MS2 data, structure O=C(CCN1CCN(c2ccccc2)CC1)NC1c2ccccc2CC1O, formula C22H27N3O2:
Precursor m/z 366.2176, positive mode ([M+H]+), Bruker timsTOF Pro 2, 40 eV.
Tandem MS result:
175.1239 / 100.0; 132.0816 / 40.3; 160.1000 / 15.0; 70.0663 / 6.6; 104.0502 / 5.0; 133.0657 / 2.0
